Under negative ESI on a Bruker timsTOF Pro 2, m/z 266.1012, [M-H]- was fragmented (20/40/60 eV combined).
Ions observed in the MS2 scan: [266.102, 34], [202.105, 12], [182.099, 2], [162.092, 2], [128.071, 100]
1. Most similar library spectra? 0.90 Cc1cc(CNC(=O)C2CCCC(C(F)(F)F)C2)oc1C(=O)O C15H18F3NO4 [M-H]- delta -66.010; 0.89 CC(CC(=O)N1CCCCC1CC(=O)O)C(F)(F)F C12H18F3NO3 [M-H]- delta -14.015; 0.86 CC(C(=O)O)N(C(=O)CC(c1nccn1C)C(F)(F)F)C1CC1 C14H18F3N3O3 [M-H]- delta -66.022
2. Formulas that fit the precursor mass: C11H16F3NO3 (+0.9 ppm), C17H17NS (+1.1 ppm), C14H15F2NO2 (+5.2 ppm), C9H16ClF2N5 (+8.4 ppm); 16 CHNOPSFCl formulas within 10 ppm
3. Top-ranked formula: C11H16F3NO3
4. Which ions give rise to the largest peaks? 202.105 C10H14F2NO-; 128.071 C6H10NO2-
5. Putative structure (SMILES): CC(CC(=O)N1CCCCC1C(=O)O)C(F)(F)F
